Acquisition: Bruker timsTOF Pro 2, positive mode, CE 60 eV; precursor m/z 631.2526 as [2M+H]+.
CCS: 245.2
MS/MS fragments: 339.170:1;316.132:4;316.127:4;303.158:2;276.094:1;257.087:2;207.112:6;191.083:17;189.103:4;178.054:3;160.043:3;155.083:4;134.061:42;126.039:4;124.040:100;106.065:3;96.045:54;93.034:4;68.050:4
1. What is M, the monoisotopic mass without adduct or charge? 315.1219
2. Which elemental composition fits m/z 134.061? C8H8NO+
3. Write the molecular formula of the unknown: C16H17N3O4
4. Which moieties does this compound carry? amide; benzene ring
5. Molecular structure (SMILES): CNC(=O)C1CN(C(=O)c2oc(C)nc2C)c2ccccc2O1
